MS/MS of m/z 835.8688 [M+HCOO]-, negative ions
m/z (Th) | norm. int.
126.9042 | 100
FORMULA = C18H24I3N3O8
CLASS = Benzenoids > Benzene and substituted derivatives > Benzoic acids and derivatives
SMILES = COCC(=O)Nc1c(I)c(C(=O)NCC(O)CO)c(I)c(C(=O)N(C)CC(O)CO)c1I
NAME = iopromide
INSTRUMENT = Orbitrap ID-X
COLLISION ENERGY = NCE 15%
